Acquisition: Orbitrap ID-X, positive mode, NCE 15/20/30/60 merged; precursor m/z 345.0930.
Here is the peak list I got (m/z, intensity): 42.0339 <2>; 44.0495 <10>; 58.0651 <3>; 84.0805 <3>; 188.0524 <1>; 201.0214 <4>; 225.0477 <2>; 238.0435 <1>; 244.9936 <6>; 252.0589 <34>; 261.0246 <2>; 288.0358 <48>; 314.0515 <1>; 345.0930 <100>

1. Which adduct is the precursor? [M+H]+
2. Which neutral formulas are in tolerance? C17H17ClN4S (-1.5 ppm), C12H14F2N6O2S (-2.8 ppm), C10H17FN2O10 (-2.9 ppm), C12H20ClF2N2O3P (-3.2 ppm), C16H15F3O5 (-4.2 ppm); 51 CHNOPSFCl formulas within 5 ppm
3. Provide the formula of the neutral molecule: C17H17ClN4S
4. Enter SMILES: CN1CCN(c2ncnc3scc(-c4ccccc4Cl)c23)CC1
